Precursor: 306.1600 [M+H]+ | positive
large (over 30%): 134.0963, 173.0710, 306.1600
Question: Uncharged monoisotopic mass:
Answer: 305.1528
Question: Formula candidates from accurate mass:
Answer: C11H20F5N3O (+0.2 ppm), C19H19N3O (-0.3 ppm), C14H19F4N3 (+4.0 ppm), C7H22F2N7O2P (-4.4 ppm); 11 CHNOPSFCl formulas within 5 ppm
Question: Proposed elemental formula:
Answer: C19H19N3O
Question: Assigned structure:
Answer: Cc1cccc(N2CC(c3nc4ccccc4[nH]3)CC2=O)c1C
Question: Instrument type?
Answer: Orbitrap ID-X
Question: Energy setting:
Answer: 20% (normalized)
